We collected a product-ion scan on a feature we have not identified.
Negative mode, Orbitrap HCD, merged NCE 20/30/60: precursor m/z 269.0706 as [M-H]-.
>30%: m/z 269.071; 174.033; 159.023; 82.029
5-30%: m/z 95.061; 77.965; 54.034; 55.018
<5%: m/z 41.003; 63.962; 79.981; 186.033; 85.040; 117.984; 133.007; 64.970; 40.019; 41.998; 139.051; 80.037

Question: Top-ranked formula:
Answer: C10H14N4O3S
Question: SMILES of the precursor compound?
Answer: Cc1nn(C)cc1S(=O)(=O)NCc1ocnc1C
